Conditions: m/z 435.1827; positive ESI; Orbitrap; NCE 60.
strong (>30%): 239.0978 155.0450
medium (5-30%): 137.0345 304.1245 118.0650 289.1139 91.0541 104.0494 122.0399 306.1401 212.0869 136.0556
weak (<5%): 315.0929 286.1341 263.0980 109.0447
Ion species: [M+H]+. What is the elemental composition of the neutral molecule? C24H23FN4O3. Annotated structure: CC1=C(C(=O)OC(C)C)C(c2cn(-c3ccccc3)nc2-c2ccc(F)cc2)NC(=O)N1.
